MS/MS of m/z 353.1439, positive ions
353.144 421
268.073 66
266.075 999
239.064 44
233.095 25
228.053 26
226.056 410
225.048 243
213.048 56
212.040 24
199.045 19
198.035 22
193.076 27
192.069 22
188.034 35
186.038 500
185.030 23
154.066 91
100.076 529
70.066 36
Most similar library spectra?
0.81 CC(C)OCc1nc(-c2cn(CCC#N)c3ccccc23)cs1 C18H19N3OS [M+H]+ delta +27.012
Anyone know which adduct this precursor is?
[M+H]+
neutral_monoisotopic_mass:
352.1358
Determine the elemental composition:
C19H20N4OS
What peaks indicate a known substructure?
100.076 = methylene-morpholinium
What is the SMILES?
N#CCCn1cc(-c2csc(CN3CCOCC3)n2)c2ccccc21
Instrument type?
Bruker timsTOF Pro 2
CE:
stepped 20/40/60 eV
Collision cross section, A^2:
182.8
